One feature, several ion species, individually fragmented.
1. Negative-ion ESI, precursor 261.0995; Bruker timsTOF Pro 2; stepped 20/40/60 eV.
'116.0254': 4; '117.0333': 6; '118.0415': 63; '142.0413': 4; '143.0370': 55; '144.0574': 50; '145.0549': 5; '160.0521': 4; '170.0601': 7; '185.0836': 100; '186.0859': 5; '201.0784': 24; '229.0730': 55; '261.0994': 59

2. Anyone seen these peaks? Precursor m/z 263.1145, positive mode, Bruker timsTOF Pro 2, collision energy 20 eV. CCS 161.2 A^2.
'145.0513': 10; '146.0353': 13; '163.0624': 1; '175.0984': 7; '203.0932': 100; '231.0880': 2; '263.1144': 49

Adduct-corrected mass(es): 262.1068 from 261.0995 as [M-H]-; 262.1072 from 263.1145 as [M+H]+.
Formula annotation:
C12H14N4O3
Interpreted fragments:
from the [M-H]- precursor, 229.0730 C11H9N4O2-, 201.0784 C10H9N4O-, 185.0836 C10H9N4-, 143.0370 C7H3N4-, 118.0415 C6H4N3-
Elucidated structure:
COC(=O)C(C)(C)NC(=O)c1ccnc2[nH]cnc12
